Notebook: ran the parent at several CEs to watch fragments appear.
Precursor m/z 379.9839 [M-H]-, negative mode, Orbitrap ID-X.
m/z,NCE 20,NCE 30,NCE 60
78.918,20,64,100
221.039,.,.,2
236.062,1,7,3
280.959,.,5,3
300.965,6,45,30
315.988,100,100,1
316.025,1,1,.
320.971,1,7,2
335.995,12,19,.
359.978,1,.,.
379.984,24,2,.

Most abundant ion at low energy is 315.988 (C14H8BrFN3-); at high energy it is 78.918 (Br-).
{"fragments": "335.995 C14H9BrF2N3-; 315.988 C14H8BrFN3-; 78.918 Br-", "formula": "C15H10BrF2N3O2", "smiles": "Cn1cnc2c(F)c(Nc3ccc(Br)cc3F)c(C(=O)O)cc21"}
